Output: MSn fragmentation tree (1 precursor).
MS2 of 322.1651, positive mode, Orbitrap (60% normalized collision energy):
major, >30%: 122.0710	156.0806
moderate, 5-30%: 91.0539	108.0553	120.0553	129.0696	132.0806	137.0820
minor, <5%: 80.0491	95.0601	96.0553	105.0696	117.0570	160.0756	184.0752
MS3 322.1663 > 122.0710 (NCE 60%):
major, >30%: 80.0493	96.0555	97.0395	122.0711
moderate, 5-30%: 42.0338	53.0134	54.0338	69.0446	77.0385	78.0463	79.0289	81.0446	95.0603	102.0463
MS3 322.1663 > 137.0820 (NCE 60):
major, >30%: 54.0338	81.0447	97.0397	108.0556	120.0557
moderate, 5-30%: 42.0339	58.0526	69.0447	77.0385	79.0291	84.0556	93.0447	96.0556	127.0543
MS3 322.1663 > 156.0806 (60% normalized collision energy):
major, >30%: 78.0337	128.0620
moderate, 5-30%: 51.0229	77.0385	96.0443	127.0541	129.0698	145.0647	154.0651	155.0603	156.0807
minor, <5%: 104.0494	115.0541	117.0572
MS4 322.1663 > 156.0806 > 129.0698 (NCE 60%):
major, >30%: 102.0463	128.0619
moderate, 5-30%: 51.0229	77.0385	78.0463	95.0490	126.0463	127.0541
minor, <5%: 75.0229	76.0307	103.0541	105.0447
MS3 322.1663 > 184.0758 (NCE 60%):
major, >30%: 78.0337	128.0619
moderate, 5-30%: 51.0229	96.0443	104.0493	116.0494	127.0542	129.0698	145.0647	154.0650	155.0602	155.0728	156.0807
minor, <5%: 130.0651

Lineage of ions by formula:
C18H20N5O+ -(C12H12N2O)-> C6H8N3+
C18H20N5O+ -(C12H11NO)-> C6H9N4+
C18H20N5O+ -(C7H10N4O)-> C11H10N+ -(CHN)-> C10H9+
C18H20N5O+ -(C6H10N4)-> C12H10NO+
{"adduct": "[M+H]+", "formula": "C18H19N5O", "smiles": "O=C(NCCNc1ncccn1)C(c1ccccc1)n1cccc1"}
